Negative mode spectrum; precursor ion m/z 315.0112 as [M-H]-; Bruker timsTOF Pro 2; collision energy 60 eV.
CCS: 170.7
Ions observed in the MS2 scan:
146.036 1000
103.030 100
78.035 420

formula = C14H9ClN4OS
fragments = 103.030 C6H3N2-; 78.035 C5H4N-
rdbe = 12
smiles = n1sc(NC(=O)c2ccncc2)nc1-c1cccc(Cl)c1
